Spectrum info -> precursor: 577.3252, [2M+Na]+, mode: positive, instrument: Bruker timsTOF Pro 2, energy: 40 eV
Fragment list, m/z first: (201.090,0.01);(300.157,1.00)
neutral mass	277.1678
formula	C16H23NO3
fragments	300.157 C16H23NNaO3+
rdbe	6
smiles	CC(C)C(NC(=O)c1ccc(C(C)(C)C)cc1)C(=O)O
